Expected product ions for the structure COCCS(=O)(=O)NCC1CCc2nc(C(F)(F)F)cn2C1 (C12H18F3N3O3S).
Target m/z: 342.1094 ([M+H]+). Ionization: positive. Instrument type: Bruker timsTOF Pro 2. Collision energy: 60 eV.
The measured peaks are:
add_peak(130.0343, 0.18)
add_peak(143.0419, 0.07) (C6H5F2N2+)
add_peak(149.0329, 0.09) (C5H4F3N2+)
add_peak(150.0408, 0.36)
add_peak(155.0422, 0.04)
add_peak(163.0484, 0.20) (C6H6F3N2+)
add_peak(163.0660, 0.03) (C9H8FN2+)
add_peak(168.0503, 0.05)
add_peak(169.0579, 0.31)
add_peak(175.0484, 0.11) (C7H6F3N2+)
add_peak(181.0580, 0.04)
add_peak(183.0735, 0.07)
add_peak(187.0488, 0.06) (C8H6F3N2+)
add_peak(189.0640, 1.00) (C8H8F3N2+)
add_peak(201.0639, 0.03) (C9H8F3N2+)
add_peak(203.0793, 0.02) (C9H10F3N2+)
